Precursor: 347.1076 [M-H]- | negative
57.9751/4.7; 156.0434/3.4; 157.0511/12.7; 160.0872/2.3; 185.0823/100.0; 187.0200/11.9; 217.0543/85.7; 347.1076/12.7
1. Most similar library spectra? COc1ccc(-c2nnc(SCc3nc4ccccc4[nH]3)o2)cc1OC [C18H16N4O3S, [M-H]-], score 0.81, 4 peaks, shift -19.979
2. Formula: C18H16N6S
3. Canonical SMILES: CCn1c2ccccc2n2c(SCc3nc4ccccc4[nH]3)nnc12
4. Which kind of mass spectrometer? Orbitrap ID-X
5. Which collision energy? merged NCE 15/20/60
